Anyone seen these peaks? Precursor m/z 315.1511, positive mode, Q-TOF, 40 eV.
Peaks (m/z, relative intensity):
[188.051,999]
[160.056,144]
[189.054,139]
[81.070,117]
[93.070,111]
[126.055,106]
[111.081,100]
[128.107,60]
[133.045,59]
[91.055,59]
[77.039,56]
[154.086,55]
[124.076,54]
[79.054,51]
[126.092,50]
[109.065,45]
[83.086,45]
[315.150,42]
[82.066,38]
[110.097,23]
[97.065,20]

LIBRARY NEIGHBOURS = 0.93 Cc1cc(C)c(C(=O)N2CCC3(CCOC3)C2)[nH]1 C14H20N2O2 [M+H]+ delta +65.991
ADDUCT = [M+H]+
FORMULA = C18H19FN2O2
SMILES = O=C(c1c[nH]cc1-c1ccc(F)cc1)N1CCC2(CCOC2)C1
